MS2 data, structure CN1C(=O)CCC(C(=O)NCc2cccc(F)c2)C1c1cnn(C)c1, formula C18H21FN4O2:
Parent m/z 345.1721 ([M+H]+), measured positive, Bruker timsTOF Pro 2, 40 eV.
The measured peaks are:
109.0455|17 <C7H6F+>, 119.0605|15 <C7H7N2+>, 121.0765|57 <C7H9N2+>, 124.0876|57, 135.0560|32, 147.0556|59 <C8H7N2O+>, 161.0713|14 <C9H9N2O+>, 163.0867|22 <C9H11N2O+>, 178.0977|100 <C9H12N3O+>, 189.0663|42 <C10H9N2O2+>, 192.1132|63 <C10H14N3O+>, 220.1090|52 <C11H14N3O2+>
